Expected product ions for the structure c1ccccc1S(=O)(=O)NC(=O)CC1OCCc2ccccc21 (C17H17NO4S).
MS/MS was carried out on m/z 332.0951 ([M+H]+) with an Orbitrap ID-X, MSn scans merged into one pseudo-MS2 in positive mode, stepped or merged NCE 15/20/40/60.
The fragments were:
high (>30%)	105.070; 133.065
mid (5-30%)	51.023; 55.018; 77.038; 79.054; 91.054; 95.049; 98.096; 103.054; 115.054
low (<5%)	183.011; 212.038
